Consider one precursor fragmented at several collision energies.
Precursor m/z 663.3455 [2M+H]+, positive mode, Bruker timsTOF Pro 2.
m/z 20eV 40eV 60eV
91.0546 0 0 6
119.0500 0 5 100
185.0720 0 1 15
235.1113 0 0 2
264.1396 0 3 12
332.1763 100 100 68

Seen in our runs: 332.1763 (C21H22N3O+) tops the low-energy scan, 119.0500 (C8H7O+) tops the high-energy scan.
1. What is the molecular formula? C21H21N3O
2. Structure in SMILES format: O=C(c1cccc(Cn2ccnc2)c1)N1CCC(c2ccccc2)C1
